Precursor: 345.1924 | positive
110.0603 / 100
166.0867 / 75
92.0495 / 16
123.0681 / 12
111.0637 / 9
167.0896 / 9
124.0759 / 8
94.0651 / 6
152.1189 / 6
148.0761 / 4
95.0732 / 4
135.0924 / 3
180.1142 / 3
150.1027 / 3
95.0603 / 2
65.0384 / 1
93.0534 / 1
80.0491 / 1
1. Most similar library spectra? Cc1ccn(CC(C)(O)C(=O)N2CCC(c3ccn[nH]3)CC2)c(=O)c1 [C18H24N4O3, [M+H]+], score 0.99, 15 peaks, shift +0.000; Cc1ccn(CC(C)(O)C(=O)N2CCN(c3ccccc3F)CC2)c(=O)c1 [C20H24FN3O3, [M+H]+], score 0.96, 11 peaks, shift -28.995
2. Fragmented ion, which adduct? [M+H]+
3. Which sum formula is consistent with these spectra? C18H24N4O3
4. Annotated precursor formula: C18H25N4O3+
5. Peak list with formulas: 166.0867 C9H12NO2+; 124.0759 C7H10NO+; 110.0603 C6H8NO+; 94.0651 C6H8N+; 92.0495 C6H6N+
6. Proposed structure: Cc1ccn(CC(C)(O)C(=O)N2CCC(c3c[nH]cn3)CC2)c(=O)c1
7. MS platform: Bruker timsTOF Pro 2
8. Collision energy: 60 eV
9. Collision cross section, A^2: 179.4
